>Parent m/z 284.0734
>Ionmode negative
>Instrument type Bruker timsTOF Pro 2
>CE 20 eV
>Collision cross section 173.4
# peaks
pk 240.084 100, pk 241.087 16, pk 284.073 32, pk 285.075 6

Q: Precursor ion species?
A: [M-H]-
Q: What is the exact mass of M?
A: 285.0801
Q: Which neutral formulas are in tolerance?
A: C16H12FNO3 (+1.9 ppm), C11H16ClN5S (-2.9 ppm), C19H11NO2 (+6.0 ppm), C10H21Cl2N3S (-9.3 ppm), C10H17ClFNO5 (+9.6 ppm); 35 CHNOPSFCl formulas within 10 ppm
Q: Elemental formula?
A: C16H12FNO3
Q: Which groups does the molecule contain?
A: carboxylic acid; amide; benzene ring; aryl fluoride
Q: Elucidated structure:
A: O=C(O)c1ccc2c(c1)CCN2C(=O)c1cccc(F)c1
